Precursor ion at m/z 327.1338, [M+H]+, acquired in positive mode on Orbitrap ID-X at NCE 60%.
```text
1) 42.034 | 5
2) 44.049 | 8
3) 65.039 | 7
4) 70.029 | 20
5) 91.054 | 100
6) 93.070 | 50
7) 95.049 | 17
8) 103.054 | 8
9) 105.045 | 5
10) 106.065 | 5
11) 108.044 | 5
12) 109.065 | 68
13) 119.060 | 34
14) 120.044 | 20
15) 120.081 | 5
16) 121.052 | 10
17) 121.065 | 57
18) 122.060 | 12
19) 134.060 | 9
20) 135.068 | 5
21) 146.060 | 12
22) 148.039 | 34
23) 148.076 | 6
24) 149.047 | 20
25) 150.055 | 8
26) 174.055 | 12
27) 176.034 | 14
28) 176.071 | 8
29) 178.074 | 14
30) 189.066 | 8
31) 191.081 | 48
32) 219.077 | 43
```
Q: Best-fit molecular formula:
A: C18H18N2O4
Q: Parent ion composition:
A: C18H19N2O4+
Q: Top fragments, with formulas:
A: 191.081 C10H11N2O2+, 121.065 C8H9O+, 109.065 C7H9O+, 93.070 C7H9+, 91.054 C7H7+
Q: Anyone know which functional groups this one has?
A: amide; lactam; benzene ring
Q: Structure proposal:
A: Cc1cccc(OCC(=O)Nc2ccc3c(c2)C(=O)NCCO3)c1
